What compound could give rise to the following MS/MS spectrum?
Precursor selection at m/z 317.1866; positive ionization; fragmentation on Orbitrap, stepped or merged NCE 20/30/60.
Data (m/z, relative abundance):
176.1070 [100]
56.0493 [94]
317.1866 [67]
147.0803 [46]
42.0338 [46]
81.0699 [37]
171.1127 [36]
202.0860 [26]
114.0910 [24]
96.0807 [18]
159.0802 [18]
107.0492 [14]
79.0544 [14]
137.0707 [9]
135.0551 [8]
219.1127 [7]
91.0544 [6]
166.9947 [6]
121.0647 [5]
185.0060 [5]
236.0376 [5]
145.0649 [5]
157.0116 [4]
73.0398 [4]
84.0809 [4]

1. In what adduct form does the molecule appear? [M+H]+
2. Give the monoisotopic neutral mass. 316.1787
3. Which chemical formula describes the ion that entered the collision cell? C18H25N2O3+
4. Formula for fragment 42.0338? C2H4N+
5. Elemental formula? C18H24N2O3
6. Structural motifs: phenol, alcohol, urea, benzene ring
7. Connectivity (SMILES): O=C(NC1CCC(O)CC1)N1CC=C(c2ccc(O)cc2)CC1
